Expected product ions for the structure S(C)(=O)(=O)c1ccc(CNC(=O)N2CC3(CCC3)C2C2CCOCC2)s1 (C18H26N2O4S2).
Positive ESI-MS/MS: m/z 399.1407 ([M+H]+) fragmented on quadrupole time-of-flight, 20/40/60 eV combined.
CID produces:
Dominant (over 30%) at m/z 91.0555 [C7H7+]; 93.0710 [C7H9+]; 105.0709 [C8H9+]; 113.0066; 119.0864 [C9H11+]; 121.1023 [C9H13+]; 147.1177 [C11H15+]; 165.1283 [C11H17O+]; 174.9891 [C6H7O2S2+]; 182.1548 [C11H20NO+].
Intermediate (5 to 30%) at m/z 192.0154 [C6H10NO2S2+]; 235.0209.
CCS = 192.5
